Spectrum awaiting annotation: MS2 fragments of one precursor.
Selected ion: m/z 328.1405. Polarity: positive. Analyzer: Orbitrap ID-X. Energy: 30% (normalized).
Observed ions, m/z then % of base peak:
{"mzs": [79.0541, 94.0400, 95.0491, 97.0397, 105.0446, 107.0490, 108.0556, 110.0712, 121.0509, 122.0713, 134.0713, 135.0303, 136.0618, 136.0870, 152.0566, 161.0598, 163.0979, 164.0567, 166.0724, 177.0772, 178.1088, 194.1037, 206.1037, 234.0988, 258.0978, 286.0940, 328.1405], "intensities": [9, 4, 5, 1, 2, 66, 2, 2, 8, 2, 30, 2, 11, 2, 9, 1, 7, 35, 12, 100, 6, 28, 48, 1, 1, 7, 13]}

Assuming [M+H]+, what neutral mass results? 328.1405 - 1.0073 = 327.1332 Da.
Mass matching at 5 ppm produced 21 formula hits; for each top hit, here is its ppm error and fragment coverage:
C16H17N5O3 +0.3 ppm, 100%
C11H18ClN9O +2.9 ppm, 100%
C13H18FN5O4 -3.2 ppm, 98%
C10H18N9O2P +3.4 ppm, 98%
Equal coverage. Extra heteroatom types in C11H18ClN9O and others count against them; C16H17N5O3 stands (+0.3 ppm, RDBE 11).
MS2 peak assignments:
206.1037 C9H12N5O+, loss of C7H6O2
194.1037 C8H12N5O+, loss of C8H6O2
177.0772 C8H9N4O+, loss of C8H9NO2
164.0567 C6H6N5O+, loss of C10H12O2
107.0490 C7H7O+, loss of C9H11N5O2
ID: CC(C)n1nccc1-c1nnc(NC(=O)COc2ccccc2)o1  FORMULA: C16H17N5O3
